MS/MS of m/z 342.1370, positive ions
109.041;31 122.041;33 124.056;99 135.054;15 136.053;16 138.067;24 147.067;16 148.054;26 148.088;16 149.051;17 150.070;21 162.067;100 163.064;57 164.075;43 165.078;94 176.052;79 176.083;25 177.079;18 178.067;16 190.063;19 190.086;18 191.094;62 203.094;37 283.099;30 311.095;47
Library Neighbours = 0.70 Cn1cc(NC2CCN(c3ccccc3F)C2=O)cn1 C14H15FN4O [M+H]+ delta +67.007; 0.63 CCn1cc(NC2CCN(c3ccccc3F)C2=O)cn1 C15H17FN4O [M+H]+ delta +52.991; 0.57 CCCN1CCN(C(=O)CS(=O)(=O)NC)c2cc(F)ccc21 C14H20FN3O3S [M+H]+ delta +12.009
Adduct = [M+H]+
Neutral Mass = 341.1288
Formula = C17H16FN5O2
Fragments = 311.095 C16H12FN4O2+, 176.052 C10H7FNO+, 124.056 C7H7FN+
Neutral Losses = CH5N (methylamine) to 311.095
Smiles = c1ccc(N2CCC(N(C)c3ncnc4onc(C)c34)C2=O)c(F)c1
Instrument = Bruker timsTOF Pro 2
Collision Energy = 40 eV
Ccs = 178.4
